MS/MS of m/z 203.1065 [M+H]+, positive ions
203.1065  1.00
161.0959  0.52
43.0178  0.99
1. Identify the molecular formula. C13H14O2
2. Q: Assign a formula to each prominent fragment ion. 161.0959 C11H13O+; 43.0178 C2H3O+
3. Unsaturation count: 7
4. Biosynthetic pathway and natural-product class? Terpenoids; Meroterpenoids; Merohemiterpenoids
5. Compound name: Demethoxyencecalin
6. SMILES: CC(=O)c1ccc2c(c1)C=CC(C)(C)O2
7. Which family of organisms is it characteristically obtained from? Asteraceae
8. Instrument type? Orbitrap ID-X
9. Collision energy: 20% (normalized)
